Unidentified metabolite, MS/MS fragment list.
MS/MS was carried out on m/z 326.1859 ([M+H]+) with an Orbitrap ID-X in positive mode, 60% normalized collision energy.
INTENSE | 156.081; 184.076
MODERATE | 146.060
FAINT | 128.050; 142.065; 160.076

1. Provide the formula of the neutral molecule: C19H23N3O2
2. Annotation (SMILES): C1CC(C(=O)NC)CCN1C(=O)CCc1ccc2ccccc2n1
